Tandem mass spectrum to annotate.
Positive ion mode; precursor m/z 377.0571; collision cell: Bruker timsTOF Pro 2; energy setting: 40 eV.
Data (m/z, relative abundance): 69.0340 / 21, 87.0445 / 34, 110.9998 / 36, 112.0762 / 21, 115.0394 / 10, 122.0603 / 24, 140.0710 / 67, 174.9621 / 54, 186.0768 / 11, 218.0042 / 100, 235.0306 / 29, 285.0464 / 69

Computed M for [M+H]+: 377.0571 - 1.0073 = 376.0498
Formula: C14H17ClN2O6S, +0.6 ppm, RDBE 7 (one of 194 candidates at 10 ppm).
Reading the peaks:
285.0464 C12H14ClN2O2S+, loss of C2H4O4
218.0042 C8H9ClNO2S+, loss of C6H9NO4
174.9621 C6H4ClO2S+, loss of C8H14N2O4
140.0710 C7H10NO2+, loss of C7H8ClNO4S
110.9998 C6H4Cl+, loss of C8H14N2O6S
Proposed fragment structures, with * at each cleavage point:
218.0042 *CCNS(=O)(=O)c1cccc(Cl)c1
174.9621 *S(=O)(=O)c1cccc(Cl)c1
140.0710 *CCNC(=O)C1CCC(*)O1
110.9998 *c1cccc(Cl)c1
What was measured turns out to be O=C(O)C1CCC(C(=O)NCCNS(=O)(=O)c2cccc(Cl)c2)O1, i.e. C14H17ClN2O6S.
Alternative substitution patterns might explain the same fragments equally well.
